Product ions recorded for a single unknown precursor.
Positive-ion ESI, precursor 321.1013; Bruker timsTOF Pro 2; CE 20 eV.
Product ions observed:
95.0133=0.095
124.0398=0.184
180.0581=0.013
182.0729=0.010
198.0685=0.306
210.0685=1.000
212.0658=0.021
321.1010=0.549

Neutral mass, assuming [M+H]+: 321.1013 - 1.0073 = 320.0940 Da.
71 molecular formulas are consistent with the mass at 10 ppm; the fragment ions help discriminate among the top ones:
C14H16N4O3S -0.9 ppm, 100%
C12H10F2N8O -1.7 ppm, 100%
C11H14F2N4O5 +2.5 ppm, 100%
C16H17ClN2O3 +3.9 ppm, 99%
While C16H17ClN2O3 and C14H16N4O3S explain an equal share of the peaks, the assignment goes to C16H17ClN2O3 (+3.9 ppm, RDBE 9).
Fragment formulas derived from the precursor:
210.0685 C11H13ClNO+, loss of C5H5NO2
198.0685 C10H13ClNO+, loss of C6H5NO2
124.0398 C6H6NO2+, loss of C10H12ClNO
95.0133 C5H3O2+, loss of C11H15ClN2O
Fragments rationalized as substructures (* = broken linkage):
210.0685 *Cc1cc(Cl)ccc1N1CCOCC1
198.0685 *c1cc(Cl)ccc1N1CCOCC1
124.0398 *CNC(=O)c1ccco1
95.0133 *C(=O)c1ccco1
In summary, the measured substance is C1COCCN1c1ccc(Cl)cc1CNC(=O)c1ccco1, of composition C16H17ClN2O3.
